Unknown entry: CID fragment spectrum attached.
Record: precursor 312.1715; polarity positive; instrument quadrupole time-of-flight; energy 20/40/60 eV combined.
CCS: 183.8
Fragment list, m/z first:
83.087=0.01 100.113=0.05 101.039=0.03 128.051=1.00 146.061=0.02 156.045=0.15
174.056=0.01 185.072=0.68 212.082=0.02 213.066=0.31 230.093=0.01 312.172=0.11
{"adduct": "[M+H]+", "formula": "C18H21N3O2", "rdbe": "10", "groups": "amide, benzene ring, pyridine", "smiles": "O=C(CNC(=O)c1ccc2ccccc2n1)NC1CCCCC1"}
